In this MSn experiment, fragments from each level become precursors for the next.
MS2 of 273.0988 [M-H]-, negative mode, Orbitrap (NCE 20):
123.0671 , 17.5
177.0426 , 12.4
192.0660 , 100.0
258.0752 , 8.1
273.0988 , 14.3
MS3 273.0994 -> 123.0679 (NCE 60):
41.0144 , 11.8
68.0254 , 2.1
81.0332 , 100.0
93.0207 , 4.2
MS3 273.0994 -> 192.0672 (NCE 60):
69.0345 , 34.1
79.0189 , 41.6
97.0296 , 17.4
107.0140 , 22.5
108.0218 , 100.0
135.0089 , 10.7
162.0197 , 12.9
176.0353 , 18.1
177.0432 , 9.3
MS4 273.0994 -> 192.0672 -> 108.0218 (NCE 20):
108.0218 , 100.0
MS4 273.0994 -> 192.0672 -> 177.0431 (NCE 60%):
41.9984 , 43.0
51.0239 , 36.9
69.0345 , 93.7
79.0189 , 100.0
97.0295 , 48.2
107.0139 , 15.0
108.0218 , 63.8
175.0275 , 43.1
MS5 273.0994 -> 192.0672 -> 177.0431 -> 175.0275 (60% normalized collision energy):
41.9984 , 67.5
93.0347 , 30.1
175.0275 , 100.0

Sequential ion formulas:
C13H13N4O3- -(C8H6O3)-> C5H7N4-
C13H13N4O3- -(C3H3N3)-> C10H10NO3- -(C4H6NO)-> C6H4O2-
C13H13N4O3- -(C3H3N3)-> C10H10NO3- -(CH3)-> C9H7NO3- -(H2)-> C9H5NO3-
- Give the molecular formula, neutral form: C13H14N4O3
- SMILES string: O(C)c1ccc(O)c(C(=O)N2CCn3cnnc3C2)c1
